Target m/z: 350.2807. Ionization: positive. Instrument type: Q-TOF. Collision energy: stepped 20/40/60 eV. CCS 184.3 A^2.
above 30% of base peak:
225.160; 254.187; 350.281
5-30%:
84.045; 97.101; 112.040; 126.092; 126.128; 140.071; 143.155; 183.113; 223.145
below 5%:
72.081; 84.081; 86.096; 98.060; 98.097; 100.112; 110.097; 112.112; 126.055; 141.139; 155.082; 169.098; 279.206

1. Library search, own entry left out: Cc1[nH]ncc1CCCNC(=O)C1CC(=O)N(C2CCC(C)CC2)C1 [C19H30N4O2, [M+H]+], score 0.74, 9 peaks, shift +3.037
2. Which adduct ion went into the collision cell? [M+H]+
3. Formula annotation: C20H35N3O2
4. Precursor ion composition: C20H36N3O2+
5. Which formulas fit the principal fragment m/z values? 254.187 C13H24N3O2+; 225.160 C12H21N2O2+; 183.113 C9H15N2O2+; 140.071 C7H10NO2+; 126.128 C8H16N+
6. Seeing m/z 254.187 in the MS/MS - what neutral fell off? C7H12
7. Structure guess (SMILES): CCC1CN(C)CCCN1C(=O)C1CC(=O)N(C2CCCCCC2)C1
